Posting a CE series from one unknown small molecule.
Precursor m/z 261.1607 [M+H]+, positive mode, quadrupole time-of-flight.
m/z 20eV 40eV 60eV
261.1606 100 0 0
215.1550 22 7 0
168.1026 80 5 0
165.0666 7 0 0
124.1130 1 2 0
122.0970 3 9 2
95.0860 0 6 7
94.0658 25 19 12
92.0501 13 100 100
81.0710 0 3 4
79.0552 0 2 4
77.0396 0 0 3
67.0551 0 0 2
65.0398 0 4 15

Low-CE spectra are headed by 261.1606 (C15H21N2O2+); high-CE spectra are headed by 92.0501 (C6H6N+).
1. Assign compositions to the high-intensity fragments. 215.1550 C14H19N2+; 168.1026 C9H14NO2+; 94.0658 C6H8N+; 92.0501 C6H6N+; 65.0398 C5H5+
2. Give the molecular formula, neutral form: C15H20N2O2
3. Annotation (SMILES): O=C(O)C1CC2CCCCC2N1Cc1cccnc1
